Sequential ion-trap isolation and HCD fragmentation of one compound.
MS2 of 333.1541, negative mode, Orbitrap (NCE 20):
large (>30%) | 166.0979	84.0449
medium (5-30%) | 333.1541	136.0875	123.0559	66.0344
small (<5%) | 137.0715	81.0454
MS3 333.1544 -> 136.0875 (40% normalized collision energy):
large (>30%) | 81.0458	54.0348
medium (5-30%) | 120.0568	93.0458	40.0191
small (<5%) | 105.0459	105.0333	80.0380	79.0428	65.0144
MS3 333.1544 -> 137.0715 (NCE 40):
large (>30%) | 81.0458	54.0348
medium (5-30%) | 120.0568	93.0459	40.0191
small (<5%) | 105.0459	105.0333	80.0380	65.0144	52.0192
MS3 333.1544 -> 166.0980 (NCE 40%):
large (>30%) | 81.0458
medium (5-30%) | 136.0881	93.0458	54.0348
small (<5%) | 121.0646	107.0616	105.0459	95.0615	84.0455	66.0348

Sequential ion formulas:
C14H20F3N4O2- -(C7H10F3NO2)-> C7H10N3-
C14H20F3N4O2- -(C7H11F3N2O)-> C7H9N2O-
C14H20F3N4O2- -(C6H8F3NO)-> C8H12N3O-
1. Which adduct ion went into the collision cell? [M-H]-
2. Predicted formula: C14H21F3N4O2
3. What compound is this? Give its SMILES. n1(C)nccc1C1CN(C(=O)NC(C(C)C)C(F)(F)F)CCO1
